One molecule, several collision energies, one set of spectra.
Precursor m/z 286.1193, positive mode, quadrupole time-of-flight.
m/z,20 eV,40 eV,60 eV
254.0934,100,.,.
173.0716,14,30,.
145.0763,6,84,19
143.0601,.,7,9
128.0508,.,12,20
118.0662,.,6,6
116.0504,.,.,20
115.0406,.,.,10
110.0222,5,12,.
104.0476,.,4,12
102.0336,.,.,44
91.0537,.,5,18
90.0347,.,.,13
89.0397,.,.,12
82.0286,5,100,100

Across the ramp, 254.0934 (C14H12N3O2+) is the base peak at the low end and 82.0286 (C4H4NO+) at the high end.
adduct	[M+H]+
fragments	254.0934 C14H12N3O2+, 173.0716 C10H9N2O+, 145.0763 C9H9N2+, 128.0508 C9H6N+, 116.0504 C8H6N+, 110.0222 C5H4NO2+, 102.0336 C7H4N+, 82.0286 C4H4NO+
formula	C15H15N3O3
smiles	COCCN(C(=O)c1cc(C)no1)c1ccc(C#N)cc1
